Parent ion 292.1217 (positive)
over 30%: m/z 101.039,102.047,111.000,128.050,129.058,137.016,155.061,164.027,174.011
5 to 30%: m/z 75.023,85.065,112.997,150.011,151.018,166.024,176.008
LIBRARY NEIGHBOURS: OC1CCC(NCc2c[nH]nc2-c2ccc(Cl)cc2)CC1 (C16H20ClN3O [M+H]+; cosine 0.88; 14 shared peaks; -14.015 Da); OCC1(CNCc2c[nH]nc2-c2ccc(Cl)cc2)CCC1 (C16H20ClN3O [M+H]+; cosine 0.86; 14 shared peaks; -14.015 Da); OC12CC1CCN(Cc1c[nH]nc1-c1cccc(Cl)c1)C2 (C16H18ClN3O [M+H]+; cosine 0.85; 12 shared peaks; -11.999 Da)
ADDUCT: [M+H]+
NEUTRAL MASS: 291.1138
CANDIDATE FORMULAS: C15H18ClN3O (+2.0 ppm), C13H14FN5O2 (+4.4 ppm), C9H19F2NO7 (+5.0 ppm), C9H20ClF2N3O3 (-5.8 ppm), C10H18ClF4N3 (+6.5 ppm); 30 CHNOPSFCl formulas within 10 ppm
FORMULA: C15H18ClN3O
PRECURSOR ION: C15H19ClN3O+
FRAGMENTS: 174.011 C10H5ClN+; 155.061 C10H7N2+; 128.050 C9H6N+; 111.000 C6H4Cl+; 75.023 C6H3+
SMILES: Clc1ccc(-c2n[nH]cc2CNCC2CCCO2)cc1
INSTRUMENT: Bruker timsTOF Pro 2
COLLISION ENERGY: 60 eV
CCS: 167.6
